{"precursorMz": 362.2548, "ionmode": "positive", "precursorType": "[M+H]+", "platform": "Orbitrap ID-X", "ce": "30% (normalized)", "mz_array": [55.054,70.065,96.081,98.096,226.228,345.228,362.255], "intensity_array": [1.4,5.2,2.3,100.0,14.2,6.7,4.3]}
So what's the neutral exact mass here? 361.2478
Give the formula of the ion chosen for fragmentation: C19H32N5O2+
Annotate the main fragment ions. 345.228 C19H29N4O2+; 226.228 C13H28N3+; 98.096 C6H12N+; 70.065 C4H8N+
Give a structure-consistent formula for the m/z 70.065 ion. C4H8N+
Characteristic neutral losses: H3N (ammonia) to 345.228
Composition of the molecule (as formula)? C19H31N5O2
Sum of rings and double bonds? 7
Functional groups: amide, tertiary amine, piperidine
Structure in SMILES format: CN1CCC(N2CCC(CCNC(=O)c3ccc(C(N)=O)[nH]3)CC2)CC1
